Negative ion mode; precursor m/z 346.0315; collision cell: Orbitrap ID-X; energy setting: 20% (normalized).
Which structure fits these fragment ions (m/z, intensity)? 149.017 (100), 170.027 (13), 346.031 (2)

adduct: [M-H]-
formula: C15H13N3O3S2
smiles: Cc1ccc(S(=O)(=O)NC(=O)Nc2nc3ccccc3s2)cc1
